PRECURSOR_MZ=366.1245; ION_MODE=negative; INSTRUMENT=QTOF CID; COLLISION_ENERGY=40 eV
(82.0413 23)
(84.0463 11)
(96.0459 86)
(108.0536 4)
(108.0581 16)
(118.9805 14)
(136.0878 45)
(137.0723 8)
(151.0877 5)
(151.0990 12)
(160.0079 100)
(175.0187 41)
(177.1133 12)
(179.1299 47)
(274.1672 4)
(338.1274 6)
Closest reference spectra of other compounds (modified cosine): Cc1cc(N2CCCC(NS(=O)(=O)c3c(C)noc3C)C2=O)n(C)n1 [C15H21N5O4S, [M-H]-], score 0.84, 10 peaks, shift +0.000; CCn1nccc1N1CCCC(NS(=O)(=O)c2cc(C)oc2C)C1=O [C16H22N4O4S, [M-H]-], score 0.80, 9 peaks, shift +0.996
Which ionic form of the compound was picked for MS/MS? [M-H]-
Anyone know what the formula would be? C15H21N5O4S
Tentative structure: CCn1nccc1N1CCCC(NS(=O)(=O)c2c(C)noc2C)C1=O
